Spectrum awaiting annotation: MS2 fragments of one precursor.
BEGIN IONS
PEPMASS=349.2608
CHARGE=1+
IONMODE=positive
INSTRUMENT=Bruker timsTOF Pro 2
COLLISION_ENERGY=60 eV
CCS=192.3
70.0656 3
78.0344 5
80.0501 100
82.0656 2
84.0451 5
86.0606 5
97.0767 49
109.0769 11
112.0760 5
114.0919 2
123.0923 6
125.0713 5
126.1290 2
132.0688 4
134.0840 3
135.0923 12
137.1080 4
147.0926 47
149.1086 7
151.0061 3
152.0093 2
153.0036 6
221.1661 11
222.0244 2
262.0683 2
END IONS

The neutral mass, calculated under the [M+H]+ assumption, is 349.2608 - 1.0073 = 348.2535 Da.
Entry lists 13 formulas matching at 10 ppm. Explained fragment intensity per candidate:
C19H32N4O2 +2.9 ppm, 95%
C12H29FN10O +7.3 ppm, 72%
C14H30F2N8 -7.5 ppm, 61%
C24H32N2 -8.7 ppm, 84%
Anyone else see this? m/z 221.1661 fits C13H21N2O+ from C19H32N4O2 but nothing from C24H32N2.
Best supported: C19H32N4O2, mass error +2.9 ppm, RDBE 6.
Which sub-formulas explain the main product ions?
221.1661 C13H21N2O+, loss of C6H12N2O
149.1086 C9H13N2+, loss of C10H20N2O2
147.0926 C9H11N2+, loss of C10H22N2O2
135.0923 C8H11N2+, loss of C11H22N2O2
123.0923 C7H11N2+, loss of C12H22N2O2
109.0769 C6H9N2+, loss of C13H24N2O2
97.0767 C5H9N2+, loss of C14H24N2O2
86.0606 C4H8NO+, loss of C15H25N3O
80.0501 C5H6N+, loss of C14H27N3O2
Substructures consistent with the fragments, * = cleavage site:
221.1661 *C1CC(*)N(CC(=O)NCC2CCCCC2)C1
123.0923 *CC(*)c1nc(C)c(C)[nH]1
109.0769 *C(*)c1nc(C)c(C)[nH]1
97.0767 *c1nc(C)c(C)[nH]1
Spectrum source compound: COC1CC(c2nc(C)c(C)[nH]2)N(CC(=O)NCC2CCCCC2)C1, C19H32N4O2.
